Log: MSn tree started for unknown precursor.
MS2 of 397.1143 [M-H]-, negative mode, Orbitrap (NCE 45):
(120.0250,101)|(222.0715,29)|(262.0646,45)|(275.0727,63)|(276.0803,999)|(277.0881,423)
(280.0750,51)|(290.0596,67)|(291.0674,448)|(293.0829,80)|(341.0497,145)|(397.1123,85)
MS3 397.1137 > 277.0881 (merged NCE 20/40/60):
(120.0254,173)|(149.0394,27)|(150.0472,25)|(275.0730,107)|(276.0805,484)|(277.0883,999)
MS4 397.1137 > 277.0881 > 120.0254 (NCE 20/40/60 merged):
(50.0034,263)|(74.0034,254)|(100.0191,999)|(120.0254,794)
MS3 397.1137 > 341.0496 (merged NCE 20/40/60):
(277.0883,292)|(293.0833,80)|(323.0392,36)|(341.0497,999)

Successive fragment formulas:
C20H18FN4O2S- -(C4H8O2S)-> C16H10FN4- -(C9H7N3)-> C7H3FN-
1. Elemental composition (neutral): C20H19FN4O2S
2. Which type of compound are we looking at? Organoheterocyclic compounds > Quinolines and derivatives > Aminoquinolines and derivatives
3. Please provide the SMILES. CC(C)(C)S(=O)(=O)c1ccc2nccc(Nc3n[nH]c4ccc(F)cc34)c2c1
